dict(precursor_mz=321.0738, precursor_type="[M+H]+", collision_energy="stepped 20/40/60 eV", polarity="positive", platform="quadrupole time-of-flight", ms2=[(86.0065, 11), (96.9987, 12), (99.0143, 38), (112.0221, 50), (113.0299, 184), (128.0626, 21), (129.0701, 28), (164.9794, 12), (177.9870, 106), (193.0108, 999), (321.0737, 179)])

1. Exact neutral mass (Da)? 320.0653
2. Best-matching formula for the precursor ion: C15H17N2O2S2+
3. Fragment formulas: 113.0299 C5H7NS+, 112.0221 C5H6NS+, 99.0143 C4H5NS+
4. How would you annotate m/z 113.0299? C5H7NS+
5. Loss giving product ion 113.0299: C10H10NO2S
6. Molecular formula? C15H16N2O2S2
7. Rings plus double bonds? 9
8. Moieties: sulfonamide; benzene ring; pyrrolidine; thiazole
9. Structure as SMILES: CCc1ncc(S(=O)(=O)N2C3CCC2c2ccccc23)s1
